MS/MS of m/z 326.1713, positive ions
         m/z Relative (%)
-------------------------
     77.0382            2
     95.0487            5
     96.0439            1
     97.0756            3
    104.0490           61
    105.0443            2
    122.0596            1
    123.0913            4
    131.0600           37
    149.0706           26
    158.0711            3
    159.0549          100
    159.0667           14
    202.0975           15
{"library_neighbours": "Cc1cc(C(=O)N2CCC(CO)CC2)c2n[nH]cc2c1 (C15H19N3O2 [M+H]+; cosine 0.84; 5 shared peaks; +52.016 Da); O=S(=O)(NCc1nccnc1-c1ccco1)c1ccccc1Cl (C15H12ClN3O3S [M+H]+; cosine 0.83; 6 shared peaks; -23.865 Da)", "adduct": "[M+H]+", "neutral_mass": "325.1651", "formula": "C16H19N7O", "precursor_ion": "C16H20N7O+", "fragments": "159.0667 C8H7N4+; 149.0706 C8H9N2O+; 123.0913 C7H11N2+; 104.0490 C7H6N+", "groups": "amide, benzene ring, pyrazole", "name": "EiM08-40251", "smiles": "c1(C)cc(C)nn1CCNC(=O)c1ccc(C)c(-n2cnnn2)c1", "instrument": "Orbitrap ID-X", "collision_energy": "NCE 60"}
